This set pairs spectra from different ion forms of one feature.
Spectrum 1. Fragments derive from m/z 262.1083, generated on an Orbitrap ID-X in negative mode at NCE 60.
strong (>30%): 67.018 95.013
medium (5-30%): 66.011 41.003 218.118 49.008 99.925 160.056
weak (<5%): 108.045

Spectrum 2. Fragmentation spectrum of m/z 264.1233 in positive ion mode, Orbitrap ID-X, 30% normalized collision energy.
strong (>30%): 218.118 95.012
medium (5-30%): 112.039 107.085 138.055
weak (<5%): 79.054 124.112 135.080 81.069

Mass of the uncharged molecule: 263.1156 from 262.1083 as [M-H]-, 263.1160 from 264.1233 as [M+H]+.
What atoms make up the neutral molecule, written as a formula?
C14H17NO4
Which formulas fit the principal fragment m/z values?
from the [M-H]- precursor, 218.118 C13H16NO2-, 95.013 C5H3O2-, 67.018 C4H3O-, 66.011 C4H2O-, 41.003 C2HO-
Name:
1-(furan-2-carbonyl)-octahydro-1H-indole-2-carboxylic acid
Any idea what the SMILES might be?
O=C(O)C1CC2CCCCC2N1C(=O)c1ccco1
